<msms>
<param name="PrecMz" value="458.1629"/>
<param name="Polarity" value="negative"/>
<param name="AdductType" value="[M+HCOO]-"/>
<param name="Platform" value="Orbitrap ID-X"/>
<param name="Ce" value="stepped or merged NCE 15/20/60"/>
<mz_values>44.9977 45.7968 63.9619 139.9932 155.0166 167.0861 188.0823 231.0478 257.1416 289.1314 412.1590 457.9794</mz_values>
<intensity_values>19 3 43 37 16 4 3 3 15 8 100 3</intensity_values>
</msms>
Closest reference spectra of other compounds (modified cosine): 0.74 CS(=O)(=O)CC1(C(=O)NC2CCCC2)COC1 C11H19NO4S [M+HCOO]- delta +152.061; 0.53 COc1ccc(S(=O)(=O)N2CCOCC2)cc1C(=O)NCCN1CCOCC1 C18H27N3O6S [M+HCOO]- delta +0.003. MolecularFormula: C23H27NO4S. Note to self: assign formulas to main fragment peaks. 412.1590 C23H26NO4S-, 231.0478 C13H11O2S-, 155.0166 C7H7O2S-, 139.9932 C6H4O2S-, 63.9619 O2S-. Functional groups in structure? amide, sulfone, benzene ring. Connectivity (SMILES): CC1(CNC(=O)c2cccc(S(=O)(=O)Cc3ccccc3)c2)CCOC1C1CC1.
